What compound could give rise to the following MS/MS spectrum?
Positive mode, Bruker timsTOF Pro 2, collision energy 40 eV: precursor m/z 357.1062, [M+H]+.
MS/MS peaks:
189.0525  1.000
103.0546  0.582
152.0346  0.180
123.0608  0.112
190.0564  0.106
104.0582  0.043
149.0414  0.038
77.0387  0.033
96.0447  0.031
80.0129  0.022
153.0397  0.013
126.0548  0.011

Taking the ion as [M+H]+, the neutral mass is 357.1062 - 1.0073 = 356.0989 Da.
Mass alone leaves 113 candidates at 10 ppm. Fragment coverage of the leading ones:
C11H13FN8O5 -1.0 ppm, 100%
C16H15F3N2O4 +1.5 ppm, 100%
C14H12N8O4 +2.2 ppm, 100%
The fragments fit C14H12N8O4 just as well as C16H15F3N2O4, but the true formula is C16H15F3N2O4 (+1.5 ppm, RDBE 9).
Identify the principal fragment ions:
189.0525 C9H8F3O+, loss of C7H8N2O3
152.0346 C7H6NO3+, loss of C9H10F3NO
103.0546 C8H7+, loss of C8H9F3N2O4
96.0447 C5H6NO+, loss of C11H10F3NO3
77.0387 C6H5+, loss of C10H11F3N2O4; phenyl
Compound: CC(NC(=O)c1noc2c1COCC2)c1ccc(OC(F)(F)F)cc1; Formula: C16H15F3N2O4
